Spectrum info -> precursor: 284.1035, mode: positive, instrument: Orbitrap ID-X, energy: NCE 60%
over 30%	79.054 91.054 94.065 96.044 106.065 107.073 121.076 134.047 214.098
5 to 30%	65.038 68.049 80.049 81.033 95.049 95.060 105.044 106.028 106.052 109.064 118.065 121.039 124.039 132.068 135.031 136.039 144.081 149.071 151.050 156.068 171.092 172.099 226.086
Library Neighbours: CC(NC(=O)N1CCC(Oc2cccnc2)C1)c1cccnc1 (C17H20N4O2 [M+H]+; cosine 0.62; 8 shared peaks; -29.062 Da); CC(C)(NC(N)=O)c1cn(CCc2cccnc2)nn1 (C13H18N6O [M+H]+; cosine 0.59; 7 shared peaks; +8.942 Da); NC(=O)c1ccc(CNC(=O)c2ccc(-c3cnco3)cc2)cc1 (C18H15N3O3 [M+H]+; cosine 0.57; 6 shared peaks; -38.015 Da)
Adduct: [M+H]+
Formula: C15H13N3O3
Smiles: Cc1ccc(-n2c(-c3ccc(O)cc3O)n[nH]c2=O)cc1
